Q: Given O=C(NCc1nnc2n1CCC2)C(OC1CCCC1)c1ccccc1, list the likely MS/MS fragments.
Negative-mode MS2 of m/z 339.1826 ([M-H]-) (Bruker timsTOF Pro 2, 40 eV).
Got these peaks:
# BIG PEAKS
77.0397 [C6H5-] 97.0657 [C6H9O-] 108.0563 [C5H6N3-]
# MID-SIZE PEAKS
105.0348 [C7H5O-] 107.0512 [C7H7O-] 117.0334 [C8H5O-] 117.0400 131.0359 [C6H3N4-] 164.0699 [C9H10NO2-]
# SMALL PEAKS
121.0294 [C7H5O2-] 137.0813 [C6H9N4-]
Ion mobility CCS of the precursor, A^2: 187.8
